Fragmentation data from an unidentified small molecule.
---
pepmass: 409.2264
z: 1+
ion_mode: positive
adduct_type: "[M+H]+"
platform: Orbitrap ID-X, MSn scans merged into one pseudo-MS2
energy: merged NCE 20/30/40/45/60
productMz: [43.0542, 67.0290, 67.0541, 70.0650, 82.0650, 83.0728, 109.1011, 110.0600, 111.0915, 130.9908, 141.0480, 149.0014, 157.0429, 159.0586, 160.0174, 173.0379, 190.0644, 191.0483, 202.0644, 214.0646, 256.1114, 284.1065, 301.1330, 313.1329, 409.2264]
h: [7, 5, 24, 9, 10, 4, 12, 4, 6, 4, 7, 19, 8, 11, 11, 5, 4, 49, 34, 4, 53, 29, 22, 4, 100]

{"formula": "C20H32N4O3S", "groups": "amide, sulfonamide, piperidine, imidazole", "smiles": "CC(C)n1cnc(S(=O)(=O)N2CCC(C(=O)NCCC3=CCCCC3)CC2)c1", "name": "N-[2-(CYCLOHEX-1-EN-1-YL)ETHYL]-1-{[1-(PROPAN-2-YL)-1H-IMIDAZOL-4-YL]SULFONYL}PIPERIDINE-4-CARBOXAMIDE"}
